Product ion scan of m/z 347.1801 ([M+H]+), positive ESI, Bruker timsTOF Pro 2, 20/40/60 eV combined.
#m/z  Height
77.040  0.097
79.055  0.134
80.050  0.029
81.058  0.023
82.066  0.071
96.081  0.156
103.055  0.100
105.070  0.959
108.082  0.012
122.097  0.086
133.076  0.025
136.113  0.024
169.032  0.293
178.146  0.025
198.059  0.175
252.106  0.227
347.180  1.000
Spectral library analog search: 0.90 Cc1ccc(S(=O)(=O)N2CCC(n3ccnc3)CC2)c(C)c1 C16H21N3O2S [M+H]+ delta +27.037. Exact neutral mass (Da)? 346.1715. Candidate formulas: C17H31O3PS (-1.0 ppm), C19H26N2O2S (+3.8 ppm), C16H22N6O3 (-7.3 ppm); 54 CHNOPSFCl formulas within 10 ppm. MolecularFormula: C19H26N2O2S. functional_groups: sulfonamide, benzene ring, piperidine. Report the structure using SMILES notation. Cc1ccc(S(=O)(=O)N2CCC(n3c(C)ccc3C)CC2)c(C)c1.
